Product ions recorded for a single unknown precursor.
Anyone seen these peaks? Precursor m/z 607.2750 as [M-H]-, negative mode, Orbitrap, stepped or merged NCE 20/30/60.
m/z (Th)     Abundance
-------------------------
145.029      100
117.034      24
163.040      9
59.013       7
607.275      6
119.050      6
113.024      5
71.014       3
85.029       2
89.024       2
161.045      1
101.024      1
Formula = C31H44O12
Name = ligurobustoside C
Smiles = CC(C)=CCCC(C)=CCOC1OC(CO)C(OC(=O)C=Cc2ccc(O)cc2)C(OC2OC(C)C(O)C(O)C2O)C1O
Main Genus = Ligustrum
